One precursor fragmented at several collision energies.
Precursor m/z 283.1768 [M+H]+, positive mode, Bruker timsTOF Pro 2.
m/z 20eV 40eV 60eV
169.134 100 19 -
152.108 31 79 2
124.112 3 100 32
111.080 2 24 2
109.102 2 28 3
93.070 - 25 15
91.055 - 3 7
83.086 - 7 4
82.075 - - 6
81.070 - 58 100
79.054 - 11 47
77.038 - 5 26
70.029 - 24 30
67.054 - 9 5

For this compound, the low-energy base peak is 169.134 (C9H17N2O+) and the high-energy base peak is 81.070 (C6H9+).
Assign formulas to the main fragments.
169.134 C9H17N2O+, 152.108 C9H14NO+, 124.112 C8H14N+, 111.080 C7H11O+, 109.102 C8H13+, 93.070 C7H9+, 81.070 C6H9+, 79.054 C6H7+
Composition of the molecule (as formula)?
C13H22N4O3
Any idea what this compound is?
2-({1-[3-(methoxymethyl)-1,2,4-oxadiazol-5-yl]ethyl}amino)cyclohexane-1-carboxamide
Structure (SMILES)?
c1(C(C)NC2CCCCC2C(N)=O)nc(COC)no1
